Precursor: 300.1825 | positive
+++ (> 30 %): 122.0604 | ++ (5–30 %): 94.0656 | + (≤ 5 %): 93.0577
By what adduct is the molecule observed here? [M+H]+. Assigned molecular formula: C16H21N5O. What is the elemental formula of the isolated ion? C16H22N5O+. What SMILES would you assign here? COc1ccc(CN2CCC(Nc3cccnn3)CC2)cn1. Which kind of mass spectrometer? Bruker timsTOF Pro 2. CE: 40 eV. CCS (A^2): 170.2.
